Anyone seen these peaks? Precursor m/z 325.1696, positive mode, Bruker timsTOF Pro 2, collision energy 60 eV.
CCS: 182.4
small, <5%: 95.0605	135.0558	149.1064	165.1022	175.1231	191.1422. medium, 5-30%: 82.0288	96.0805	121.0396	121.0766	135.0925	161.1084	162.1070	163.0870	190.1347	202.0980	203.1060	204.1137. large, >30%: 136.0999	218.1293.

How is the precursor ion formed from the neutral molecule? [M+H]+. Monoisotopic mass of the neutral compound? 324.1620. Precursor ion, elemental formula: C15H25N4O2S+. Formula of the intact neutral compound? C15H24N4O2S. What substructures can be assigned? amide, thioether, imidazole. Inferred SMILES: CNC(=O)C(CCSC)NC(=O)c1cnc2n1CCCC2C.
